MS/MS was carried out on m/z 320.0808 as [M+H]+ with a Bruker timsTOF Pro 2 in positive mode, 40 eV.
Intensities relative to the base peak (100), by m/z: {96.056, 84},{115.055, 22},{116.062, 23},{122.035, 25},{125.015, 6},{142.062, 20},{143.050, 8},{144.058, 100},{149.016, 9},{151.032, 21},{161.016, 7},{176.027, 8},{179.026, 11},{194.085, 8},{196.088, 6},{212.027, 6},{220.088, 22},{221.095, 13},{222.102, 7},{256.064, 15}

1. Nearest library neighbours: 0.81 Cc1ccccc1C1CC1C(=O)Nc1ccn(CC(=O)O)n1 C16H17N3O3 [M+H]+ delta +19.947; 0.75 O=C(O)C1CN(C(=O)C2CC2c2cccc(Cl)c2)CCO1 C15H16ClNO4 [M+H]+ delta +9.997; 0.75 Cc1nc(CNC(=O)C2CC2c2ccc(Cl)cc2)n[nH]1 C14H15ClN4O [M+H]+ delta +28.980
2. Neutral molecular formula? C15H14ClN3O3
3. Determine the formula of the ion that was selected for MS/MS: C15H15ClN3O3+
4. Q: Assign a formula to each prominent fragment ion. 256.064 C14H11ClN3+, 220.088 C14H10N3+, 151.032 C9H8Cl+, 142.062 C5H8N3O2+, 122.035 C5H4N3O+, 116.062 C9H8+, 115.055 C9H7+, 96.056 C4H6N3+
5. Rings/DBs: 10
6. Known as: 2-{3-[2-(2-chlorophenyl)cyclopropaneamido]-1H-pyrazol-1-yl}acetic acid
7. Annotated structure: O=C(O)Cn1ccc(NC(=O)C2CC2c2ccccc2Cl)n1
